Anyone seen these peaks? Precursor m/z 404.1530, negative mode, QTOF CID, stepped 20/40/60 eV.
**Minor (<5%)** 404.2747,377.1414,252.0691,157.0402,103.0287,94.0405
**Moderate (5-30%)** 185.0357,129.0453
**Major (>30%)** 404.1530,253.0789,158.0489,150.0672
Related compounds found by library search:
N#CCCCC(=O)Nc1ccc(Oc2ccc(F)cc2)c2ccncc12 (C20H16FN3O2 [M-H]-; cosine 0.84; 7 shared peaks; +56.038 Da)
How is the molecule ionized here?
[M-H]-
Formulas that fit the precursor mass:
C22H20FN5O2 (+0.4 ppm), C14H33ClN3O4PS (-3.7 ppm), C19H30ClFNO3P (-8.2 ppm); 120 CHNOPSFCl formulas within 10 ppm
Formula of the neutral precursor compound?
C22H20FN5O2
Which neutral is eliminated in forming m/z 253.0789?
C7H9N3O
From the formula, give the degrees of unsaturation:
15
Identify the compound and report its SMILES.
c1(Oc2ccc(NC(=O)CCCCc3c[nH]nn3)c3cnccc23)ccc(F)cc1
